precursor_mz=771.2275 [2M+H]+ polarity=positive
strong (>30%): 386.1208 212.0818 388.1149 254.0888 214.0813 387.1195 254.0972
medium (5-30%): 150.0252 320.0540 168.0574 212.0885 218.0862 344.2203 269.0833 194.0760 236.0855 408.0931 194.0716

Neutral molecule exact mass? 385.1115
Which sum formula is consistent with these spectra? C18H24ClNO4S
Notes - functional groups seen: amide, sulfone, benzene ring, morpholine, aryl chloride
Q: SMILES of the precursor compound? CC1C(c2cccc(Cl)c2)OCCN1C(=O)CS(=O)(=O)C1CCCC1
Instrument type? Bruker timsTOF Pro 2
CE: 60 eV
CCS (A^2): 260.0
